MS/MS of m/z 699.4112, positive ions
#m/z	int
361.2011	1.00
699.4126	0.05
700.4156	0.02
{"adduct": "[2M+Na]+", "formula": "C20H26N4O", "precursor_ion": "C40H52N8NaO2+", "instrument": "Bruker timsTOF Pro 2", "collision_energy": "20 eV", "ccs": "265.7"}
